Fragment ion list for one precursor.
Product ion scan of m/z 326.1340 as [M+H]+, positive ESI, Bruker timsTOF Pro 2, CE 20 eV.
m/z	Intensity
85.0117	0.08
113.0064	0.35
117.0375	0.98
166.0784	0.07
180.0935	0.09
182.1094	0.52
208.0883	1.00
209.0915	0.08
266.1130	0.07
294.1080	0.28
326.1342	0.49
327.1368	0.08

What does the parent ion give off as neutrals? CH4O (methanol) to 294.1080. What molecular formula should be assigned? C15H20FN3O2S. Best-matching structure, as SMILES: c1ccc(N2CCN(C(=O)C3(OC)CCSC3)CC2)nc1F.
